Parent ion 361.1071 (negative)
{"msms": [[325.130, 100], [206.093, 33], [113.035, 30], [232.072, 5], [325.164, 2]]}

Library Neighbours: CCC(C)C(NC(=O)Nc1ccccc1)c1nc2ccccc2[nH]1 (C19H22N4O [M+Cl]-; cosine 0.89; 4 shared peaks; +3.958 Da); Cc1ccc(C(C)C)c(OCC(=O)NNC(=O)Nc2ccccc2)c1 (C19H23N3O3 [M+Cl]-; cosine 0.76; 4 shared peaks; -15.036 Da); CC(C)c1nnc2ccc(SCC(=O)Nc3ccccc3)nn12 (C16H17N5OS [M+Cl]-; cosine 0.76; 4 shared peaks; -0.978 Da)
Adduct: [M+Cl]-
Formula: C17H18N4O3
Fragments: 325.130 C17H17N4O3-, 206.093 C10H12N3O2-, 113.035 C4H5N2O2-
Groups: amide; urea; benzene ring
Smiles: O=C(CCC(=O)Nc1ccccc1)NNC(=O)Nc1ccccc1
Instrument: Orbitrap ID-X
Collision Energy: NCE 15
